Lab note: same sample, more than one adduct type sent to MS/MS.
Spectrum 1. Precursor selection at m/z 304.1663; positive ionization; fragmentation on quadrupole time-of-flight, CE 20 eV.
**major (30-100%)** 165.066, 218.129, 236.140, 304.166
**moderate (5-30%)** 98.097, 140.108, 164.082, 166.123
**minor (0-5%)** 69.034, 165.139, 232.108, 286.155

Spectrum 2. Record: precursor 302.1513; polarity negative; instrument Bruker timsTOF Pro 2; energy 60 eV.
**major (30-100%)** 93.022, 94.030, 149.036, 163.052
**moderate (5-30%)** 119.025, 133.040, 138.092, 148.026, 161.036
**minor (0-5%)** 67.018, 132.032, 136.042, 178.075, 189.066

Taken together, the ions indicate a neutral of 303.1590 from 304.1663 as [M+H]+; 303.1586 from 302.1513 as [M-H]-.
Formula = C16H21N3O3
Fragments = from the [M+H]+ precursor, 236.140 C12H18N3O2+; 218.129 C12H16N3O+; 165.066 C8H9N2O2+; 164.082 C8H10N3O+; 140.108 C8H14NO+
Smiles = CC1(C)CN(C(=O)C2CC2)CCN1C(=O)c1cncc(O)c1
